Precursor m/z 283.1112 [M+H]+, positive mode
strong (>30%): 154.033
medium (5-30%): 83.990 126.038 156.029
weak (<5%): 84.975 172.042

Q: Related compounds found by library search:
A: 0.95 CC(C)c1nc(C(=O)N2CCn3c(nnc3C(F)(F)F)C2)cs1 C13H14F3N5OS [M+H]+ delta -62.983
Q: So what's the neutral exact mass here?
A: 282.1038
Q: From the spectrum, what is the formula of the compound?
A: C13H18N2O3S
Q: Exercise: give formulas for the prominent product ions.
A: 154.033 C7H8NOS+; 126.038 C6H8NS+; 83.990 C3H2NS+
Q: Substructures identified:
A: carboxylic acid, amide, thiazole
Q: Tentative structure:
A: CC(C)c1nc(C(=O)N(CC(=O)O)CC2CC2)cs1
Q: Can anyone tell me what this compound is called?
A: 2-[N-(cyclopropylmethyl)-1-[2-(propan-2-yl)-1,3-thiazol-4-yl]formamido]acetic acid
Q: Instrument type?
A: Bruker timsTOF Pro 2
Q: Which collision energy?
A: 40 eV
Q: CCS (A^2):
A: 163.8
